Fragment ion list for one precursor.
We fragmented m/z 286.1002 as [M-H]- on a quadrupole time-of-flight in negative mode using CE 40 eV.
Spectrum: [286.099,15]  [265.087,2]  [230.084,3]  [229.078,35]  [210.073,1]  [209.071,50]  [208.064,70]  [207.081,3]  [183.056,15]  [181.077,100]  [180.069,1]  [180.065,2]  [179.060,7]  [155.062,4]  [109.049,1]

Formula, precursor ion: C15H13FN3O2-. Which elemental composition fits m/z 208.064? C13H8N2O-. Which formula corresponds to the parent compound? C15H14FN3O2. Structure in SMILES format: c1c(C)ccc(F)c1C=Cc1ncc(C(=O)NC)c(=O)[nH]1.
